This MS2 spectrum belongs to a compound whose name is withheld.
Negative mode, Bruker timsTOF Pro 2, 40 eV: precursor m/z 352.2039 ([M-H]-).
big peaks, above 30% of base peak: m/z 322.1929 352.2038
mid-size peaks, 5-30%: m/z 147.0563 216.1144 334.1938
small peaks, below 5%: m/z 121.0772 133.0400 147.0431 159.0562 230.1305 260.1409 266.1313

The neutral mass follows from [M-H]- as 352.2039 + 1.0073 = 353.2112 Da.
Searched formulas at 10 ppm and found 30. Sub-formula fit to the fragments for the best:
C18H28FN3O3 -0.8 ppm, 100%
C12H29FN7O2P +2.1 ppm, 95%
C21H27N3O2 +2.4 ppm, 100%
Tie-break: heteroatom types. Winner C21H27N3O2 (+2.4 ppm, RDBE 10); runner-up C18H28FN3O3 needs more element kinds.
Interpreting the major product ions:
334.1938 C21H24N3O-, loss of water (H2O)
322.1929 C20H24N3O-, loss of formaldehyde (CH2O)
230.1305 C13H16N3O-, loss of C8H10O
216.1144 C12H14N3O-, loss of C9H12O
147.0563 C8H7N2O-, loss of C13H19NO
133.0400 C7H5N2O-, loss of C14H21NO
These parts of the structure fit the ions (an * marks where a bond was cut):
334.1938 *CCC(CC*)c1n[nH]cc1C(=O)N1CCCC(Cc2ccccc2)C1
What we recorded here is 3-benzyl-1-[3-(oxan-4-yl)-1H-pyrazole-4-carbonyl]piperidine, with formula C21H27N3O2 and SMILES O=C(c1c[nH]nc1C1CCOCC1)N1CCCC(Cc2ccccc2)C1.
